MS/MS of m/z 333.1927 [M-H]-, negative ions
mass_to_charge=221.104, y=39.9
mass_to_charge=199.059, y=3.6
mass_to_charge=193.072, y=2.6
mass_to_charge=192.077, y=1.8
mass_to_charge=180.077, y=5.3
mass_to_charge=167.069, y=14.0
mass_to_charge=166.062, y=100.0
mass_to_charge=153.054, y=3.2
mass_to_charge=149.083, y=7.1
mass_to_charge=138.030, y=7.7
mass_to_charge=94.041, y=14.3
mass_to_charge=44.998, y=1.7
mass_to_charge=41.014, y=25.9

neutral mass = 334.2005
formula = C17H26N4O3
precursor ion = C17H25N4O3-
smiles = C=CC(C)(CC)C(=O)N1CCC(c2nc(C(=O)OCC)n[nH]2)CC1
instrument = Orbitrap ID-X
collision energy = 60% (normalized)
